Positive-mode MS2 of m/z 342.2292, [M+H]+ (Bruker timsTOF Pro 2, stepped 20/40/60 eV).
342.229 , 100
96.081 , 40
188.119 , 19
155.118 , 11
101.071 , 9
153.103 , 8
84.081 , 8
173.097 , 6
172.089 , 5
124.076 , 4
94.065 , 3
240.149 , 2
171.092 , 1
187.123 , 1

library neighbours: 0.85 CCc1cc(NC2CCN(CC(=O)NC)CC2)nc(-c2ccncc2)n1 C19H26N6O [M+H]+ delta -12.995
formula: C19H27N5O
fragments: 188.119 C11H14N3+, 172.089 C10H10N3+, 155.118 C8H15N2O+, 153.103 C8H13N2O+, 124.076 C7H10NO+, 101.071 C4H9N2O+, 96.081 C6H10N+, 84.081 C5H10N+
smiles: CNC(=O)CN1CCC(Nc2ncnc3ccc(C(C)C)cc23)CC1
name: N-methyl-2-(4-{[6-(propan-2-yl)quinazolin-4-yl]amino}piperidin-1-yl)acetamide
